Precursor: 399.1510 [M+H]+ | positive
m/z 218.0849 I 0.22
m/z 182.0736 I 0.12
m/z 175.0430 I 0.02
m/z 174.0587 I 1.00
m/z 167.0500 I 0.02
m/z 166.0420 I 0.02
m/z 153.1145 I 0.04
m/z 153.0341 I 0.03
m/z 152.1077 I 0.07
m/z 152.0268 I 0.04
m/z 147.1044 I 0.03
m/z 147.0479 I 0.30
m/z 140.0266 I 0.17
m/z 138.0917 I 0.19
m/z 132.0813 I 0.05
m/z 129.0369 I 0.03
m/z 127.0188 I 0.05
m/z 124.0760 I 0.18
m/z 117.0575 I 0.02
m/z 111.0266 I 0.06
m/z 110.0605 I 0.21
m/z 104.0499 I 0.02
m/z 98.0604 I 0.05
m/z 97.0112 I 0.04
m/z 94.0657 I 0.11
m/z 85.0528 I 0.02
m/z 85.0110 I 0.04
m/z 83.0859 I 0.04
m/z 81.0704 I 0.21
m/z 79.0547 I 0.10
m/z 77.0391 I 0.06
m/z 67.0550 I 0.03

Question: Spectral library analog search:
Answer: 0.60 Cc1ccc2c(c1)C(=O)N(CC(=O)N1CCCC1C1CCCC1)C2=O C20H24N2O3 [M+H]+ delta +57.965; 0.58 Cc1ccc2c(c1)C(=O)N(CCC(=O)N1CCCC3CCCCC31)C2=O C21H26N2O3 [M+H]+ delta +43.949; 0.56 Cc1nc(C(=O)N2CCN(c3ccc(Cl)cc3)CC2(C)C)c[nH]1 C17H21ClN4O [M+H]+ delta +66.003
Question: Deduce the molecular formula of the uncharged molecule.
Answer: C19H27ClN2O3S
Question: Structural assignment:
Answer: C1CC(CC(=O)N2CCN(c3ccc(Cl)cc3)CC2(C)C)CS(=O)(=O)C1
Question: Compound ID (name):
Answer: 3-{2-[4-(4-chlorophenyl)-2,2-dimethylpiperazin-1-yl]-2-oxoethyl}-1lambda6-thiane-1,1-dione
Question: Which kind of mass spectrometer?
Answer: Bruker timsTOF Pro 2
Question: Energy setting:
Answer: 60 eV
Question: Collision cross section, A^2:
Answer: 189.5
